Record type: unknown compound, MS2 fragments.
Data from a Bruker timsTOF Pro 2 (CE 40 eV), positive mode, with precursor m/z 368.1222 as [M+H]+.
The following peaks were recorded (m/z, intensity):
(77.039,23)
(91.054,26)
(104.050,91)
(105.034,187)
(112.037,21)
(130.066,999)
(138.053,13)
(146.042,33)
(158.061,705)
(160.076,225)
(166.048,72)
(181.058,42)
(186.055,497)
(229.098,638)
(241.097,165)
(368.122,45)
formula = C17H16F3N3O3
smiles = Cc1nc(-c2ccccc2)oc1C(=O)NC1CCN(CC(F)(F)F)C1=O
